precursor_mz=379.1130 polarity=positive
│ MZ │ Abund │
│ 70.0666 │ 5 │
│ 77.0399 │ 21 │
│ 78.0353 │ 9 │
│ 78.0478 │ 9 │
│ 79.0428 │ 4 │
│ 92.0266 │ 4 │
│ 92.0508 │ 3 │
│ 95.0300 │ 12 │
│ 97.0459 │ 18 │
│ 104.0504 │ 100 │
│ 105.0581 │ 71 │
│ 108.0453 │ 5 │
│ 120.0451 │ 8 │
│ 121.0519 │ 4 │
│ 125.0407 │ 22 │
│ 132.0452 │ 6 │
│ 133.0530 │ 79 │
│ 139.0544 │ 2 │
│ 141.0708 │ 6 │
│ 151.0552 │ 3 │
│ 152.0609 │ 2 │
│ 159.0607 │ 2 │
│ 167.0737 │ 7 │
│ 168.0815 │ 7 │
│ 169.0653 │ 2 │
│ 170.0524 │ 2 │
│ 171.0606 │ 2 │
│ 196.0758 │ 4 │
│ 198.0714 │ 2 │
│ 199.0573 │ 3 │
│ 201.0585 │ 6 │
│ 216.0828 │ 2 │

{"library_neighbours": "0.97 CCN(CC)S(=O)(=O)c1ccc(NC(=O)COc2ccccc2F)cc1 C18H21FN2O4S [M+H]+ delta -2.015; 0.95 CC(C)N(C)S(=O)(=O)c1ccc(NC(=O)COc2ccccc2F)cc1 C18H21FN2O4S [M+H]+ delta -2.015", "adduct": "[M+H]+", "neutral_mass": "378.1050", "formula": "C18H19FN2O4S", "groups": "amide, sulfonamide, benzene ring, pyrrolidine, aryl fluoride", "smiles": "O=C(COc1ccccc1F)Nc1ccc(S(=O)(=O)N2CCCC2)cc1", "name": "2-(2-fluorophenoxy)-N-[4-(pyrrolidine-1-sulfonyl)phenyl]acetamide", "instrument": "Bruker timsTOF Pro 2", "collision_energy": "60 eV", "ccs": "193.4"}
